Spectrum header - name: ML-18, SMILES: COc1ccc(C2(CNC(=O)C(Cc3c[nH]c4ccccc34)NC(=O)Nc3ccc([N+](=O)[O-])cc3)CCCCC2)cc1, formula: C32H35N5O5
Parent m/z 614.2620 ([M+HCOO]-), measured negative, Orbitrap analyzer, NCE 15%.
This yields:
[137.035,4] | [430.212,100] | [568.255,18]
